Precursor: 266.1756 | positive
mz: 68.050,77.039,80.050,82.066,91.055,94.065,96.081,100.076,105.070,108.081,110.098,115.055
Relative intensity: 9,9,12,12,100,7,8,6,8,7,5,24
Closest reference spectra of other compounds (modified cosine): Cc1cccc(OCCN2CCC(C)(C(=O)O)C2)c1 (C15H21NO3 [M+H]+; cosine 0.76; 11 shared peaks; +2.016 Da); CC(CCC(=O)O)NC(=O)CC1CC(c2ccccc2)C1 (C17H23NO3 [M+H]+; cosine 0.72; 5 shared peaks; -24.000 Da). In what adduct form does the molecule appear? [M+H]+. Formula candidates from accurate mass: C8H23N7OS (-0.6 ppm), C15H23NO3 (+2.0 ppm), C10H24ClN5O (+5.2 ppm), C9H24N5O2P (+5.9 ppm); 8 CHNOPSFCl formulas within 10 ppm. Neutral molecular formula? C15H23NO3. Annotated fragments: 115.055 C9H7+; 91.055 C7H7+; 82.066 C5H8N+; 80.050 C5H6N+; 68.050 C4H6N+. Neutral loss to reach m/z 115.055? C6H17NO3. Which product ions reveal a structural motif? 77.039 = phenyl. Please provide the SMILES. COC1CC(CO)N(CCOc2cccc(C)c2)C1. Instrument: Bruker timsTOF Pro 2. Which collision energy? 60 eV. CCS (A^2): 163.2.
